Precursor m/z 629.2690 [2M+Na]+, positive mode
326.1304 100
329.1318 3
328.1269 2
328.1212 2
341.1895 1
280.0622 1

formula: C16H21N3OS
precursor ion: C32H42N6NaO2S2+
instrument: Bruker timsTOF Pro 2
collision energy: stepped 20/40/60 eV
ccs: 236.1
